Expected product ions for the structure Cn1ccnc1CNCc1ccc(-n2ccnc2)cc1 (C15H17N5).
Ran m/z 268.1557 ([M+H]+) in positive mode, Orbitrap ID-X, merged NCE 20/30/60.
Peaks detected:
TALL: 95.060, 157.076, 268.156
MEDIUM: 54.034, 103.054, 130.065, 158.084, 186.103
